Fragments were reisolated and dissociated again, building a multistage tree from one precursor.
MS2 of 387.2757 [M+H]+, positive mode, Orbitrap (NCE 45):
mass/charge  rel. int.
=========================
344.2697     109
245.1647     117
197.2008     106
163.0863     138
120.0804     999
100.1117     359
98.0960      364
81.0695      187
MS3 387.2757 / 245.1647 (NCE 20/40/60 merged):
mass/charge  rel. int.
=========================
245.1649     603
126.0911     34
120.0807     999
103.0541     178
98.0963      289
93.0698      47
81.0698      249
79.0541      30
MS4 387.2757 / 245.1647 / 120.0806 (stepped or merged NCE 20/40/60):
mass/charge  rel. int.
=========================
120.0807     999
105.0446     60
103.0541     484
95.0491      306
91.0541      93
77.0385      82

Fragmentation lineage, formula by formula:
C22H35N4O2+, minus C7H14N2O gives C15H21N2O+, minus C7H11NO gives C8H10N+
{"formula": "C22H34N4O2", "smiles": "CC1CCN(C2CCC(NC(=O)C(Cc3ccccc3)NC(N)=O)CC2)CC1"}
